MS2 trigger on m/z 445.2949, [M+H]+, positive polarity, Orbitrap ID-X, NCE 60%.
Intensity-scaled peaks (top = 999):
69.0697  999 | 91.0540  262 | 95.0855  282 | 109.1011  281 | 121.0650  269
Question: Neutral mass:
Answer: 444.2876
Question: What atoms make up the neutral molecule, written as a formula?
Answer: C27H40O5
Question: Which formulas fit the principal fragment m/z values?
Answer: 121.0650 C8H9O+; 109.1011 C8H13+; 95.0855 C7H11+; 91.0540 C7H7+; 69.0697 C5H9+
Question: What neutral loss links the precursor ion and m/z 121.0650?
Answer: C19H32O4
